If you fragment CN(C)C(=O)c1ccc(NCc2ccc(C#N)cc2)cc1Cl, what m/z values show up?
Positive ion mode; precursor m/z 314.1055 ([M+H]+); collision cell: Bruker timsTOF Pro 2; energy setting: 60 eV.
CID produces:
**big peaks** 89.040; 116.050
**mid-size peaks** 72.046; 125.988; 152.998
**small peaks** 90.035; 125.003; 154.006
Collision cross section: 181.8
